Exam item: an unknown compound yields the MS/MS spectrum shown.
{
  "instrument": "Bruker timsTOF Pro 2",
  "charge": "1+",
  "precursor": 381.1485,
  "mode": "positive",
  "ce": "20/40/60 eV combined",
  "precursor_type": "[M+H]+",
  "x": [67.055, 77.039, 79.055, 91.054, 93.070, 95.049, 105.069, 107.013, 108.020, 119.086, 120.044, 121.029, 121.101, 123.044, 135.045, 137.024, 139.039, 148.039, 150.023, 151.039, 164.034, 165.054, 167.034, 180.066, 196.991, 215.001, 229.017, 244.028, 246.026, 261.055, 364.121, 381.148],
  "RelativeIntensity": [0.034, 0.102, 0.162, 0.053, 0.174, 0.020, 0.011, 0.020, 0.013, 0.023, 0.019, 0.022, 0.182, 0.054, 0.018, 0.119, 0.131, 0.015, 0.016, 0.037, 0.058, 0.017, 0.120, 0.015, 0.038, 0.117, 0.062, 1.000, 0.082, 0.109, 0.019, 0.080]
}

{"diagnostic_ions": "77.039 = phenyl", "formula": "C18H24N2O5S", "rdbe": "8", "groups": "amide; methoxy; sulfonamide; benzene ring", "smiles": "c1cc(S(N)(=O)=O)c(OC)c(C(=O)N2CC3(CCC3)C2C2CC2)c1OC"}
